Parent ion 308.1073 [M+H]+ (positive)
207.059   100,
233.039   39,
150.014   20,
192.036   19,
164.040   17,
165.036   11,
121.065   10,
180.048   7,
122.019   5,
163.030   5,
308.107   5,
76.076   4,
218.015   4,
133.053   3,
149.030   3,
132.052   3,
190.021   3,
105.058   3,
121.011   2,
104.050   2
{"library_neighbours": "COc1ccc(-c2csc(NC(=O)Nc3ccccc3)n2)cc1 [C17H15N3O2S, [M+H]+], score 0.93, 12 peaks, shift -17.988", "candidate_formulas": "C14H17N3O3S (+3.1 ppm), C8H19F2N3O5S (-4.3 ppm), C10H17N3O8 (-5.0 ppm), C16H18ClNO3 (+8.1 ppm); 48 CHNOPSFCl formulas within 10 ppm", "formula": "C14H17N3O3S", "fragments": "233.039 C11H9N2O2S+, 207.059 C10H11N2OS+, 150.014 C6H4N3S+", "groups": "alcohol; methoxy; urea; benzene ring; thiazole", "smiles": "COc1ccc(-c2csc(NC(=O)NC(C)CO)n2)cc1", "instrument": "Bruker timsTOF Pro 2", "collision_energy": "20/40/60 eV combined", "ccs": "173.5"}
